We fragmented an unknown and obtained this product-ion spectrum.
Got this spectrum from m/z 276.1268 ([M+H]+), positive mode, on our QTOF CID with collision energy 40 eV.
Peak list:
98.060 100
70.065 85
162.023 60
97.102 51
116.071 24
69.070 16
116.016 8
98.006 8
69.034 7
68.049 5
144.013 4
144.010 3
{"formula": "C12H21NO4S", "smiles": "O=C(O)C1CCN(S(=O)(=O)CC2CCCCC2)C1"}
